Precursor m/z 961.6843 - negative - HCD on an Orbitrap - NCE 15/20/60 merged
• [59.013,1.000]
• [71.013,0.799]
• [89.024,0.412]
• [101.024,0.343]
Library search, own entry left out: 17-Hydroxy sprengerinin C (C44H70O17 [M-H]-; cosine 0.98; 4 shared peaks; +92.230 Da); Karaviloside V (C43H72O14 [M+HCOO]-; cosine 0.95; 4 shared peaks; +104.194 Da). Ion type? [M+HCOO]-. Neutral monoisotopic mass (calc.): 916.6851. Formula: C51H96O13. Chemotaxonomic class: Prenol lipids / Polyterpenoids. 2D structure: CC(C)=CCCC(C)(O)CCCC(C)(O)CCCC(C)(O)CCCC(C)(O)CCCC(C)(O)CCCC(C)(O)C(O)CCC(C)=CCCC(C)=CCOC1OC(CO)C(O)C(O)C1O.
